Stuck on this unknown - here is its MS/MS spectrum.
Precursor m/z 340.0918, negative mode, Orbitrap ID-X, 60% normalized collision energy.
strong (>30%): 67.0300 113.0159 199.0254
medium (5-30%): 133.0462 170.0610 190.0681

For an [M-H]- ion, the uncharged species has mass 340.0918 + 1.0073 = 341.0991 Da.
Even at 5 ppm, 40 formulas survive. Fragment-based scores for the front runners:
C15H14F3N3O3 +1.0 ppm, 100%
C12H15F4N3O4 -2.3 ppm, 92%
C10H15ClF3N7O +3.5 ppm, 100%
C9H15F3N7O2P +4.1 ppm, 100%
Candidate C15H14F3N3O3 preferred (+1.0 ppm, RDBE 9); candidates such as C10H15ClF3N7O achieve the same coverage only with more heteroatom kinds.
With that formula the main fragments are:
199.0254 C9H4F3NO-, loss of C6H9N2O2
67.0300 C3H3N2-, loss of C12H10F3NO3
Bond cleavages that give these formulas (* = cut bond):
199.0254 *C(=O)N(*)Cc1ccccc1C(F)(F)F
67.0300 *c1cnn(*)c1
Result: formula C15H14F3N3O3, SMILES CN(Cc1ccccc1C(F)(F)F)C(=O)Cn1cc(C(=O)O)cn1
